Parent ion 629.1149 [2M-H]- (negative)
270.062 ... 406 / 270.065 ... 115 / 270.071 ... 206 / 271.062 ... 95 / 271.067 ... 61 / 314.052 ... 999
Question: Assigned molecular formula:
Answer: C13H17NO4S2
Question: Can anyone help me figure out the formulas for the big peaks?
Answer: 314.052 C13H16NO4S2-
Question: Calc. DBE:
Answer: 6
Question: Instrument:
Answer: Bruker timsTOF Pro 2
Question: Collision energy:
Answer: 20 eV
Question: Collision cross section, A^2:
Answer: 232.9
